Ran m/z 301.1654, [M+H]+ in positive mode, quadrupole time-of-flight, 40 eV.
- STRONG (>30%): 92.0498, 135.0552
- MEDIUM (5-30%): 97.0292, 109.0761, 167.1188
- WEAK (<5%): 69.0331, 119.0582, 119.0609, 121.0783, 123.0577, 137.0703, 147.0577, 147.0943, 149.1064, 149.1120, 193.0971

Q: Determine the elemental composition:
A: C16H20N4O2
Q: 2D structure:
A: CCn1cc(C2OCCC2C(=O)NCc2ccccn2)cn1
